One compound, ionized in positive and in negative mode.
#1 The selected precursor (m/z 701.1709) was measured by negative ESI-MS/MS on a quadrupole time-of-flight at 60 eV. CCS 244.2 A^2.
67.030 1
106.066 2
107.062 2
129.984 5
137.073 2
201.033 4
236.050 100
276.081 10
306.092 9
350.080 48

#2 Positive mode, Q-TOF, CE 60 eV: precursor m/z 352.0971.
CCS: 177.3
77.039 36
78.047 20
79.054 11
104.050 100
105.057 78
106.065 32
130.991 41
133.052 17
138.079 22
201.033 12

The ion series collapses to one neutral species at 351.0891 from 701.1709 as [2M-H]-; 351.0898 from 352.0971 as [M+H]+.
formula: C15H17N3O5S
fragments: from the [2M-H]- precursor, 306.092 C14H16N3O3S-; 276.081 C13H14N3O2S-; 236.050 C10H10N3O2S-; 201.033 C7H9N2O3S-
name: 2-methyl-5-[1-(oxolan-3-yl)-1H-pyrazole-4-sulfonamido]benzoic acid
smiles: Cc1ccc(NS(=O)(=O)c2cnn(C3CCOC3)c2)cc1C(=O)O
